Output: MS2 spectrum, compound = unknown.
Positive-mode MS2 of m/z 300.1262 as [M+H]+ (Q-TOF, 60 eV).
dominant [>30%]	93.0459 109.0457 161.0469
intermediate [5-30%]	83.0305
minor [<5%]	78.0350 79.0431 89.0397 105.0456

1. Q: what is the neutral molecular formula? C15H14FN5O
2. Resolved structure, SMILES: CN(Cc1ccccc1F)C(=O)Nc1nnc2ccccn12
3. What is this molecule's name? 1-[(2-fluorophenyl)methyl]-1-methyl-3-{[1,2,4]triazolo[4,3-a]pyridin-3-yl}urea
